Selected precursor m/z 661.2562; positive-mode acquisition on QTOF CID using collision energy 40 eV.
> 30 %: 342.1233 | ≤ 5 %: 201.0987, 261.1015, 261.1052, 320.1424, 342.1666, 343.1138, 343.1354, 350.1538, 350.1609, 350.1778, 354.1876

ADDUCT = [2M+Na]+
NEUTRAL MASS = 319.1332
PRECURSOR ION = C32H36F2N6NaO6+
FORMULA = C16H18FN3O3
RDBE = 9
GROUPS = amide, methoxy, nitrile, benzene ring, pyrrolidine, aryl fluoride
NAME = 1-(3-cyano-4-fluorobenzoyl)-2-(methoxymethyl)-N-methylpyrrolidine-2-carboxamide
SMILES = c1c(C(=O)N2CCCC2(COC)C(=O)NC)ccc(F)c1C#N
